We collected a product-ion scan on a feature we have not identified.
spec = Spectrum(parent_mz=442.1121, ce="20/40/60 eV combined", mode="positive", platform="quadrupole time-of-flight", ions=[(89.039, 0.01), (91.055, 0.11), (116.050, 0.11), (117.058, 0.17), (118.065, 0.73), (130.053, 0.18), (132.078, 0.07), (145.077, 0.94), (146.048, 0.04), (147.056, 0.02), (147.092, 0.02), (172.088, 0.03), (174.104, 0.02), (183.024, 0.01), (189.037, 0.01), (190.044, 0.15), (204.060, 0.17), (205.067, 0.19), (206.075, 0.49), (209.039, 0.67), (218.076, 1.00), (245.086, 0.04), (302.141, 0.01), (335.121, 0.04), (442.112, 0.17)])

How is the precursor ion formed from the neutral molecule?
[M+H]+
Which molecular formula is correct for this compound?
C19H19N7O2S2
Top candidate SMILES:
Cc1ccccc1-c1nnc(SCc2nnnn2-c2ccc(S(C)(=O)=O)cc2)n1C
